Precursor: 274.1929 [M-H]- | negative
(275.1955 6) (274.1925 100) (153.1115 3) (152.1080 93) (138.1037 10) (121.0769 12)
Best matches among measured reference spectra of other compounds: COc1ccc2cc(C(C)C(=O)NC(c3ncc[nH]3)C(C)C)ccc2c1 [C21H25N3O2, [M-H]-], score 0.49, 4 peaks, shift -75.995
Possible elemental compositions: C16H25N3O (+1.5 ppm), C14H30NO2P (-4.5 ppm), C15H30ClNO (-5.1 ppm); 5 CHNOPSFCl formulas within 10 ppm
Formula: C16H25N3O
Can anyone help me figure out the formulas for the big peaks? 152.1080 C9H14NO-, 138.1037 C7H12N3-, 121.0769 C7H9N2-
Q: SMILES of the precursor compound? CC(C)C(NC(=O)CC1CC2CCC1C2)c1ncc[nH]1
Annotated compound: 2-{bicyclo[2.2.1]heptan-2-yl}-N-[(1S)-1-(1H-imidazol-2-yl)-2-methylpropyl]acetamide
Which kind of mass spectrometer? Bruker timsTOF Pro 2
Collision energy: 20 eV
Collision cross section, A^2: 173.4
